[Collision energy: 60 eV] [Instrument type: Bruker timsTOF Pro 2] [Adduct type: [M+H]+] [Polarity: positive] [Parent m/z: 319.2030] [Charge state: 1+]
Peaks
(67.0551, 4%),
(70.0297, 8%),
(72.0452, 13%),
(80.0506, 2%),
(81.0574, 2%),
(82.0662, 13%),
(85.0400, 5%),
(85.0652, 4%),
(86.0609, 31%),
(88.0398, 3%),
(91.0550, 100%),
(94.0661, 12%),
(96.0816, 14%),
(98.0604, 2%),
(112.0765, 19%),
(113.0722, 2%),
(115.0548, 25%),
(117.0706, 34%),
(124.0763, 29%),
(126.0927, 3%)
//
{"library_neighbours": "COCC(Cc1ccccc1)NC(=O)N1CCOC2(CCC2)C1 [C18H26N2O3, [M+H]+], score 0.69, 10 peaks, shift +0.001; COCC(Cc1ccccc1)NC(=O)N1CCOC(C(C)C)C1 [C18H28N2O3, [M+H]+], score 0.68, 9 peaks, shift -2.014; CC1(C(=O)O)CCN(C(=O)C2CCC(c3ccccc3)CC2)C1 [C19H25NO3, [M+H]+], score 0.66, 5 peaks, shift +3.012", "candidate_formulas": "C17H31ClO3 (-1.4 ppm), C18H26N2O3 (+4.3 ppm), C13H24F2N6O (-7.0 ppm), C15H27F5O (-7.8 ppm), C18H29ClF2 (+9.9 ppm); 19 CHNOPSFCl formulas within 10 ppm", "formula": "C18H26N2O3", "smiles": "COCC(Cc1ccccc1)NC(=O)N1CCOCC1C1CC1"}
